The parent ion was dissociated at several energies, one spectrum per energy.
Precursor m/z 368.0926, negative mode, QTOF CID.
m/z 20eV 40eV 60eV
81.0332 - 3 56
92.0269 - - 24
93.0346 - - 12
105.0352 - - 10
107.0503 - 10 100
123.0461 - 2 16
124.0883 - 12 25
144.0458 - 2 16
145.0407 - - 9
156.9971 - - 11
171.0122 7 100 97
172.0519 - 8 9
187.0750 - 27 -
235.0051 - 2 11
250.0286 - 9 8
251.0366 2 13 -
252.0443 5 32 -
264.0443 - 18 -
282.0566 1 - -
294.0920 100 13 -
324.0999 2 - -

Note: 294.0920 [C13H16N3O3S-] is the top peak at low CE, replaced by 107.0503 [C7H7O-] once the energy is high.
adduct	[M-H]-
formula	C15H19N3O6S
smiles	CC(C)n1ccc(NS(=O)(=O)c2cc(OC)c(OC)c(C(=O)O)c2)n1
